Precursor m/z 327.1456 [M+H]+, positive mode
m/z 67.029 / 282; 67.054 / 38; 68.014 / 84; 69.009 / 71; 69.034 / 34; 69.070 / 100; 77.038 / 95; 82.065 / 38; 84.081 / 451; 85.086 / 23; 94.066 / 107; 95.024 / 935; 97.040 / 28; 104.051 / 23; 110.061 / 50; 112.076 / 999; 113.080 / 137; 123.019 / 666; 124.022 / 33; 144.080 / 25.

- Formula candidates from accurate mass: C17H18N4O3 (+1.3 ppm), C14H25ClF2N2S (-3.6 ppm), C13H26O7S (-4.9 ppm), C12H18F4N4O2 (+5.3 ppm); 46 CHNOPSFCl formulas within 10 ppm
- Provide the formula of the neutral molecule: C17H18N4O3
- Any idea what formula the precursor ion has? C17H19N4O3+
- Assign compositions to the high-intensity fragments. 123.019 C5H3N2O2+; 112.076 C6H10NO+; 95.024 C4H3N2O+
- SMILES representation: O=C(Nc1ccccc1)C1CCCN(C(=O)c2ccc(=O)[nH]n2)C1
- Which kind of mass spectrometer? Bruker timsTOF Pro 2
- CE: 60 eV
- CCS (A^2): 178.5
